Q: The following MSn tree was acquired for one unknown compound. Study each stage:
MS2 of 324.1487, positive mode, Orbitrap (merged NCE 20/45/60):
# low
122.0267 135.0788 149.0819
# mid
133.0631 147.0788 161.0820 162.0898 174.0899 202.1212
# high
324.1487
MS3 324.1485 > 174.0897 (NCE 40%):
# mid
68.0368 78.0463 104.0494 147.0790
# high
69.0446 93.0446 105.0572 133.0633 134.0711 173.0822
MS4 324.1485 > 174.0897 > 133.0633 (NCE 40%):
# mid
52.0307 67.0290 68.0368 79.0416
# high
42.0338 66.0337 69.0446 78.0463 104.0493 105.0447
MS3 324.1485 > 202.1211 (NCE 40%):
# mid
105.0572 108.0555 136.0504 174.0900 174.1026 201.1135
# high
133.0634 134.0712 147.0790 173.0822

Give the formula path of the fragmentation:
C14H22N5O2S+ -(C5H12NO2S)-> C9H10N4+ -(C2H3N)-> C7H7N3+
C14H22N5O2S+ -(C3H8NO2S)-> C11H14N4+
ADDUCT: [M+H]+
FORMULA: C14H21N5O2S
SMILES: Cc1cc(N2CCCC(N(C)S(C)(=O)=O)C2)n2nccc2n1
